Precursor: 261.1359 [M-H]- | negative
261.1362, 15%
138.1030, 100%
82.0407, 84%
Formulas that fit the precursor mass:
C13H18N4O2 (+0.8 ppm), C13H26OS2 (+2.6 ppm), C12H22O6 (+5.9 ppm); 8 CHNOPSFCl formulas within 10 ppm
Best-fit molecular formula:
C13H18N4O2
PRECURSOR_FORMULA:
C13H17N4O2-
Fragment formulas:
138.1030 C7H12N3-; 82.0407 C3H4N3-
Tentative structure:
CCC(C)n1nccc1NC(=O)NCc1ccoc1
Which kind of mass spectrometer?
Bruker timsTOF Pro 2
Collision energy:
20 eV
CCS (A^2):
174.3
